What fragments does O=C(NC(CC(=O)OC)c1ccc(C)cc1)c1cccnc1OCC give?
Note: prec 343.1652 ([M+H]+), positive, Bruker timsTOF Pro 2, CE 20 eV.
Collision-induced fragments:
S (above 30% of base peak): [135.0814; 150.0559; 167.0824]
M (5-30%): [122.0247; 139.0512; 177.0918]
W (below 5%): [145.0655; 241.0979; 269.1289; 343.1661]
CCS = 179.4
